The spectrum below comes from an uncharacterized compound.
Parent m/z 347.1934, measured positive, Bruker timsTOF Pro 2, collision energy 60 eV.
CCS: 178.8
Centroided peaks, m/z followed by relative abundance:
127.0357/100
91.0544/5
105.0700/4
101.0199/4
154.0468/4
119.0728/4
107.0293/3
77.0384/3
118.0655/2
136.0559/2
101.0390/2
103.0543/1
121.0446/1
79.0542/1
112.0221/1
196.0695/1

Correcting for [M+H]+, the parent compound comes out at 347.1934 - 1.0073 = 346.1861 Da.
Formula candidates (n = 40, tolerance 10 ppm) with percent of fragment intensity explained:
C20H24F2N2O +1.3 ppm, 99%
C17H25F3N2O2 -2.0 ppm, 99%
C13H21F3N8 +5.8 ppm, 99%
Coverage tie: C20H24F2N2O and C13H21F3N8. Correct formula C20H24F2N2O, mass error +1.3 ppm, RDBE 9.
Main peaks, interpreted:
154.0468 C8H6F2N+, loss of C12H19NO
127.0357 C7H5F2+, loss of C13H20N2O
119.0728 C8H9N+, loss of C12H16F2NO
105.0700 C8H9+, loss of C12H16F2N2O
91.0544 C7H7+, loss of C13H18F2N2O; benzyl/tropylium
Substructure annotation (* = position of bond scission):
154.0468 *CNCc1cc(F)ccc1F
127.0357 *Cc1cc(F)ccc1F
105.0700 *Cc1ccc(C*)cc1
ID: OC1CCN(Cc2ccc(CNCc3cc(F)ccc3F)cc2)CC1  FORMULA: C20H24F2N2O
